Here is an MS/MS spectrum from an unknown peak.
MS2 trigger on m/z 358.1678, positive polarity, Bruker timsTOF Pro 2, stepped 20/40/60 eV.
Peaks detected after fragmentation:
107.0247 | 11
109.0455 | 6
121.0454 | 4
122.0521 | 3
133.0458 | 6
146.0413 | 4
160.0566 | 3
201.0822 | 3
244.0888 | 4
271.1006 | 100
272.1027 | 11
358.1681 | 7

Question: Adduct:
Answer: [M+H]+
Question: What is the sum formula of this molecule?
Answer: C18H20FN5O2
Question: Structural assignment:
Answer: Cc1noc2ncnc(NCC(c3ccc(F)cc3)N3CCOCC3)c12
